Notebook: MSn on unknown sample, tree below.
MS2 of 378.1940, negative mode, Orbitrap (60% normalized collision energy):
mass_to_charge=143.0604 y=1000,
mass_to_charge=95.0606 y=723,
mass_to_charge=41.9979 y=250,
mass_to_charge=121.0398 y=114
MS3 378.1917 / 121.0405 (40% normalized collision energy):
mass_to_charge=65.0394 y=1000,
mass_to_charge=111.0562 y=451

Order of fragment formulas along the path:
C21H24N5O2-, minus C15H19N3O gives C6H5N2O-
Q: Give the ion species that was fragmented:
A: [M-H]-
Q: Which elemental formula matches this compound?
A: C21H25N5O2
Q: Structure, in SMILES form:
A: Cc1cc(CC(=O)NC2CC(Cn3ccnc3-c3ccccc3)CC2O)n[nH]1
